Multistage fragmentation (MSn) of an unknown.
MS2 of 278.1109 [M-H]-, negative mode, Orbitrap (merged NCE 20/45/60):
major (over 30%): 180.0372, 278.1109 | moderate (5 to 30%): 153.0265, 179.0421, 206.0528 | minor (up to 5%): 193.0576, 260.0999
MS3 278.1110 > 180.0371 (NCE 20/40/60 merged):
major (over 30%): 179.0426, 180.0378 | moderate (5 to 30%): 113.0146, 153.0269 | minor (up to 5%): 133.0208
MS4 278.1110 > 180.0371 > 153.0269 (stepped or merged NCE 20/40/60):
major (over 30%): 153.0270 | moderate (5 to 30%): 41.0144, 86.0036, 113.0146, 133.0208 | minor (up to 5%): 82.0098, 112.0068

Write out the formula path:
C14H14F2N3O- -(C6H10O)-> C8H4F2N3- -(CHN)-> C7H3F2N2-
1. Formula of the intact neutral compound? C14H15F2N3O
2. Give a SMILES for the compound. OC1CCC(Nc2cnc3cc(F)c(F)cc3n2)CC1
3. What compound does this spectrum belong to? (1r,4r)-4-[(6,7-difluoroquinoxalin-2-yl)amino]cyclohexan-1-ol
